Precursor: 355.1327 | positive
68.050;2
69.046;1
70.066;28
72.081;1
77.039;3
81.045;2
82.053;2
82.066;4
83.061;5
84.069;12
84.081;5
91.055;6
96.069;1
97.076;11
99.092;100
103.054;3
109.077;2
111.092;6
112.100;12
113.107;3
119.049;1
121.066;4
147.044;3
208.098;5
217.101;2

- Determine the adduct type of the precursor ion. [M+H]+
- Which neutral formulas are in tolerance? C16H22N2O5S (+1.4 ppm), C10H23N6O4PS (+4.3 ppm), C16H25ClF2O2S (+6.3 ppm), C16H29Cl2O2P (-7.9 ppm); 90 CHNOPSFCl formulas within 10 ppm
- Top-ranked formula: C16H22N2O5S
- Annotate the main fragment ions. 112.100 C6H12N2+, 99.092 C5H11N2+, 97.076 C5H9N2+, 84.069 C4H8N2+, 70.066 C4H8N+
- Rings/DBs: 7
- Propose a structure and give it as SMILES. O=C(O)c1cccc(OCCN2CCN(S(=O)(=O)C3CC3)CC2)c1
- Instrument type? Bruker timsTOF Pro 2
- CE: 60 eV
- CCS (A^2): 184.1
